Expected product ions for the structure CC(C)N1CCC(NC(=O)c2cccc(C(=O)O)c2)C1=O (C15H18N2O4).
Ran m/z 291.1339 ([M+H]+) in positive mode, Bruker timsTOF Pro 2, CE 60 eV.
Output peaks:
质荷比 | 相对强度 | 归属
:-: | :-: | :-:
65.0392 | 0.04 | C5H5+
74.0155 | 0.03 | C6H2+
75.0236 | 0.12 | C6H3+
84.0449 | 0.15 | C4H6NO+
93.0338 | 0.26 | C6H5O+
103.0182 | 0.10 | C7H3O+
121.0288 | 1.00 | C7H5O2+
148.0390 | 0.08 | C8H6NO2+
149.0256 | 0.43 | 
Collision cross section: 170.9
